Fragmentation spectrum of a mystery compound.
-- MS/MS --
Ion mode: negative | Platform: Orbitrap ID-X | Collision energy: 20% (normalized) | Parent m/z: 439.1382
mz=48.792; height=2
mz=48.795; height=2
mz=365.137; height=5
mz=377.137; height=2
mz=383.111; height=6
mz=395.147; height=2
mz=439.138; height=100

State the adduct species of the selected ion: [M-H]-. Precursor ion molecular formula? C24H23O8-. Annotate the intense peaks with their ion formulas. 383.111 C21H19O7-, 365.137 C22H21O5-. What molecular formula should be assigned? C24H24O8. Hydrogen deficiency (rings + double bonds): 13. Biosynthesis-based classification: Polyketides / Aromatic polyketides. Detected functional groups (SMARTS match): carboxylic acid; lactone; phenol; alcohol; methoxy; benzene ring. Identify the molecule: Auranticin A. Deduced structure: CC=C(C)c1cc(OC)c(C)c2c1Oc1c(CO)c(O)cc(C(C)=CC(=O)O)c1C(=O)O2. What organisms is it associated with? Pycnidiophora aurantiaca.
